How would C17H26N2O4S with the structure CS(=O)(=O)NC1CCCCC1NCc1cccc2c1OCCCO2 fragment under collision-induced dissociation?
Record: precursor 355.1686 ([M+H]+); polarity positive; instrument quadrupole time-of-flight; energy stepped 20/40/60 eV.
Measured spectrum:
Product m/z;Abundance [%]
77.039;6.8
79.054;4.9
91.054;3.1
105.034;2.4
107.050;6.7
115.055;2.2
117.070;5.1
123.045;3.5
135.045;32.4
163.076;100.0
355.170;37.6
